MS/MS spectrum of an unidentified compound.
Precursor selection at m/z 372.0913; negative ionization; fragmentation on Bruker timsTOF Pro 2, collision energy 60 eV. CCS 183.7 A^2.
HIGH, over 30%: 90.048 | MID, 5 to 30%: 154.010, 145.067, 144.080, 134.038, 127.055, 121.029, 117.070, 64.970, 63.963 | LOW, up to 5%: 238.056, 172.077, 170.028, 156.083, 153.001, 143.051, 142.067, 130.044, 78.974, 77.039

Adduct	[M-H]-
Precursor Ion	C19H18NO5S-
Formula	C19H19NO5S
Rdbe	11
Groups	carboxylic acid; sulfonamide; benzene ring; pyrrolidine
Name	3-[({3H-spiro[2-benzofuran-1,3'-pyrrolidin]-1'-yl}sulfonyl)methyl]benzoic acid
Smiles	O=C(O)c1cccc(CS(=O)(=O)N2CCC3(C2)OCc2ccccc23)c1
